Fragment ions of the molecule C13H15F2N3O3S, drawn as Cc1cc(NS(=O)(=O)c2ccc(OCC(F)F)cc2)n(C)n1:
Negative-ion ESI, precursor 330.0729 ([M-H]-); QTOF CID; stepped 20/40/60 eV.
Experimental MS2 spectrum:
strong (>30%): 330.0731
medium (5-30%): 92.0273 108.0224 130.0302 145.0410 186.0676 201.0913 265.0530
weak (<5%): 95.0493 118.0306 155.9890 200.0833
